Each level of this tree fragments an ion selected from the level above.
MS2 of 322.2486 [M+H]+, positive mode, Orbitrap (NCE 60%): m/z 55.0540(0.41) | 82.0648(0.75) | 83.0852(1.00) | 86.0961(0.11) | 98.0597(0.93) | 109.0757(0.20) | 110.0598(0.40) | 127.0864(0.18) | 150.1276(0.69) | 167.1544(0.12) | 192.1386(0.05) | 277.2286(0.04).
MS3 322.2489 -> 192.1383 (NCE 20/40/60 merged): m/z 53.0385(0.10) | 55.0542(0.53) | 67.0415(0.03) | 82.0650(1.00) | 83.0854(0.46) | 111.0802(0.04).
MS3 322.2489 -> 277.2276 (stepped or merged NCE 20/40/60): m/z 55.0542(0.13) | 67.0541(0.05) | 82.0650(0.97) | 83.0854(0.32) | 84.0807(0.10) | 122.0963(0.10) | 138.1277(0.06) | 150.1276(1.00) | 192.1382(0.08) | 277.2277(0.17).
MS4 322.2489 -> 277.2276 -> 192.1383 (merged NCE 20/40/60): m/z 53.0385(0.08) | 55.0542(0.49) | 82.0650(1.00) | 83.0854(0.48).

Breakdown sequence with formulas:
C18H32N3O2+ -(C6H14N2O)-> C12H18NO+
C18H32N3O2+ -(CH3NO)-> C17H29N2O+ -(C5H11N)-> C12H18NO+
{"formula": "C18H31N3O2", "smiles": "NC(=O)C1(N2CCCCC2)CCN(C(=O)C2CCCCC2)CC1", "name": "1'-(cyclohexylcarbonyl)-1,4'-bipiperidine-4'-carboxamide"}
